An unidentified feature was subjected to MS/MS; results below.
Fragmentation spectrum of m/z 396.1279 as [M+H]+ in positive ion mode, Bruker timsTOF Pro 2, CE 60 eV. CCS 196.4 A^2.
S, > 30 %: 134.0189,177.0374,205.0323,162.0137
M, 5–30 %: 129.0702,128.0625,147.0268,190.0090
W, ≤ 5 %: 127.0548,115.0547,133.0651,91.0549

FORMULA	C22H21NO4S
SMILES	COc1ccc2sc(C(=O)N3CC(C(=O)O)C(c4ccccc4)C3)c(C)c2c1
